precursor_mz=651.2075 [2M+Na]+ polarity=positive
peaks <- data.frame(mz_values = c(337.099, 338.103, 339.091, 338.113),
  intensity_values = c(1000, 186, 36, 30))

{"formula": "C14H19FN2O3S", "precursor_ion": "C28H38F2N4NaO6S2+", "groups": "amide; sulfonamide; benzene ring; piperazine; aryl fluoride", "smiles": "N1(C(=O)c2cc(C)ccc2F)CCN(S(C)(=O)=O)C(C)C1", "instrument": "Bruker timsTOF Pro 2", "collision_energy": "stepped 20/40/60 eV", "ccs": "240.9"}
